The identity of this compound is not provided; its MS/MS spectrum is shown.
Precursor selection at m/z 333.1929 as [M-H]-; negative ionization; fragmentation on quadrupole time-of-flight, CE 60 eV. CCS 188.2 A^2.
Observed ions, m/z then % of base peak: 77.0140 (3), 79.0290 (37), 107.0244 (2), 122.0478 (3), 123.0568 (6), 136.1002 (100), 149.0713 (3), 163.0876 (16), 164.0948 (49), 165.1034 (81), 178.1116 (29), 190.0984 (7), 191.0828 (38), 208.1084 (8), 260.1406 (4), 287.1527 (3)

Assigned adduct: [M-H]-. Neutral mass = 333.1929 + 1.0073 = 334.2002 Da.
Formula: C17H26N4O3, -0.9 ppm, RDBE 7 (one of 20 candidates at 10 ppm).
Fragment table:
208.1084 C10H14N3O2-, loss of C7H11NO
191.0828 C10H11N2O2-, loss of C7H14N2O
190.0984 C10H12N3O-, loss of C7H13NO2
165.1034 C9H13N2O-, loss of C8H12N2O2
164.0948 C9H12N2O-, loss of C8H13N2O2
163.0876 C9H11N2O-, loss of C8H14N2O2
136.1002 C8H12N2-, loss of C9H13N2O3
123.0568 C6H7N2O-, loss of C11H18N2O2
79.0290 C4H3N2-, loss of C13H22N2O3
Cleaved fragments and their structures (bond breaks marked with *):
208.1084 *N(*)C(=O)c1c(C)nc(C(C)(C)C)[nH]c1=O
191.0828 *C(=O)c1c(C)nc(C(C)(C)C)[nH]c1=O
165.1034 *c1c(C)nc(C(C)(C)C)[nH]c1=O
164.0948 *c1c(C)nc(C(C)(C)C)[nH]c1=O
This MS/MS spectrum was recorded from C1COC2CN(C(=O)c3c(C)nc(C(C)(C)C)[nH]c3=O)CC2N1C, which has the formula C17H26N4O3.
